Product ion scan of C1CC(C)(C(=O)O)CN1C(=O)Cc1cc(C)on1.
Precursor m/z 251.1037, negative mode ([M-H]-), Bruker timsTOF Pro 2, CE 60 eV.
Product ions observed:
81.0209 86
82.0293 784
94.0296 45
97.0394 81
128.0720 999
139.0488 37
CCS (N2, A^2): 168.1
